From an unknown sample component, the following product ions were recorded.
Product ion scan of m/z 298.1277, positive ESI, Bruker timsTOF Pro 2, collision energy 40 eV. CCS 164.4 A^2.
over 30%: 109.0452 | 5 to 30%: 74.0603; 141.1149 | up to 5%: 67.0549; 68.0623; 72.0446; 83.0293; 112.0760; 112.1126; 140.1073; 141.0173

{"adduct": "[M+H]+", "formula": "C15H20FNO2S", "smiles": "CC(C(=O)NC1CCCC1)S(=O)Cc1ccccc1F"}
